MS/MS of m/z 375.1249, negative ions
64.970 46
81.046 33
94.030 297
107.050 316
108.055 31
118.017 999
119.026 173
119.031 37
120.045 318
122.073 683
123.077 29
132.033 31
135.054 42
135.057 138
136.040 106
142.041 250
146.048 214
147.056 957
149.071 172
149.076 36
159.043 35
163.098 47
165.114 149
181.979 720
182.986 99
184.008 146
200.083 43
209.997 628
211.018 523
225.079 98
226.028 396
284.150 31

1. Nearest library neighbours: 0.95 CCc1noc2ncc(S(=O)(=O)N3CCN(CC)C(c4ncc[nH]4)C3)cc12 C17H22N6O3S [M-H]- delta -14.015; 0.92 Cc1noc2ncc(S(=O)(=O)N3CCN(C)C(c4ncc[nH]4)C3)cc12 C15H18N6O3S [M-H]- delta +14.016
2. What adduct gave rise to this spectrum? [M-H]-
3. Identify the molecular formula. C16H20N6O3S
4. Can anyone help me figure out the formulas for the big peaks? 226.028 C8H8N3O3S-; 211.018 C8H7N2O3S-; 209.997 C7H4N3O3S-; 147.056 C8H7N2O-; 122.073 C6H8N3-
5. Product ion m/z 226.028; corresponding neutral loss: C8H11N3
6. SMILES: CCc1noc2ncc(S(=O)(=O)N3CCN(C)C(c4ncc[nH]4)C3)cc12
7. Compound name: 4-({3-ethyl-[1,2]oxazolo[5,4-b]pyridin-5-yl}sulfonyl)-2-(1H-imidazol-2-yl)-1-methylpiperazine
8. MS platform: Bruker timsTOF Pro 2
9. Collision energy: 40 eV
10. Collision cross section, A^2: 178.9
